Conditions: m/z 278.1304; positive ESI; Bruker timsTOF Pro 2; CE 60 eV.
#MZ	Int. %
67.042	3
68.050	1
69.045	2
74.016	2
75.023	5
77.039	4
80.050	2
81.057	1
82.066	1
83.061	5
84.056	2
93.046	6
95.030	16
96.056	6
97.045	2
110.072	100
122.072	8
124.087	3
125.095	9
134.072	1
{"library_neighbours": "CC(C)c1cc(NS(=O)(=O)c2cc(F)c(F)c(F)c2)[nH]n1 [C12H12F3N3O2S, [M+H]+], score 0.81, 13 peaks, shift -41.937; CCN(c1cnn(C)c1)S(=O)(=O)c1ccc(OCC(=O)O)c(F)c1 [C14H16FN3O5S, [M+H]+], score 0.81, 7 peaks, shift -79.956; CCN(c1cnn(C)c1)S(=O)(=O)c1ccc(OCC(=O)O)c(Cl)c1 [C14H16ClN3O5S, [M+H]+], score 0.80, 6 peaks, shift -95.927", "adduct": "[M+H]+", "formula": "C14H16FN3O2", "diagnostic_ions": "77.039 = phenyl", "rdbe": "8", "smiles": "CC(C)c1cc(NC(=O)COc2ccc(F)cc2)[nH]n1"}
